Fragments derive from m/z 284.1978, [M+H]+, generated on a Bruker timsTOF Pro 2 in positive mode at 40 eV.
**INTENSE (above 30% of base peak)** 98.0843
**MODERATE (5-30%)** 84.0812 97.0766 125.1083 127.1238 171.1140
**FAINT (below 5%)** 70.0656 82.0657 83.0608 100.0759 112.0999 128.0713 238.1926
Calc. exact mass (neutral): 283.1896. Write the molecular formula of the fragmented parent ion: C14H26N3O3+. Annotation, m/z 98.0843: C5H10N2+. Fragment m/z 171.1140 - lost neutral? C6H11NO. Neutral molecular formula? C14H25N3O3. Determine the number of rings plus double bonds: 4. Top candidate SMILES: CC(C(=O)O)N1CCN(CC(=O)N2CCCCC2)CC1.
